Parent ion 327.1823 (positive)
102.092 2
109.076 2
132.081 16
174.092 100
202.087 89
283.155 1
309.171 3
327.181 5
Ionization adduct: [M+H]+. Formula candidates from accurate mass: C9H24FN8O2P (+2.0 ppm), C18H22N4O2 (+2.3 ppm), C13H22F4N4O (+6.3 ppm); 33 CHNOPSFCl formulas within 10 ppm. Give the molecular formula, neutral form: C18H22N4O2. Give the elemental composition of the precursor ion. C18H23N4O2+. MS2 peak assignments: 309.171 C18H21N4O+, 202.087 C12H12NO2+, 174.092 C11H12NO+, 132.081 C9H10N+. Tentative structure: CC(=O)N1Cc2ccccc2CC1C(=O)NCCCn1cccn1. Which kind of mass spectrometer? Bruker timsTOF Pro 2. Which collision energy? 20 eV. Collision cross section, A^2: 175.3.
